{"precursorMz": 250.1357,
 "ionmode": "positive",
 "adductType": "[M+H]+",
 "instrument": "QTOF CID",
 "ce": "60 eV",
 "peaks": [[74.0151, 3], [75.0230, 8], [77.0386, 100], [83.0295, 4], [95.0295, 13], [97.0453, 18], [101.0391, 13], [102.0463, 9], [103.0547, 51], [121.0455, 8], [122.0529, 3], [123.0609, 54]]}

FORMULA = C13H16FN3O
GROUPS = aniline nitrogen; benzene ring; aryl fluoride
SMILES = Cc1cc(F)ccc1CNc1nnc(C(C)C)o1
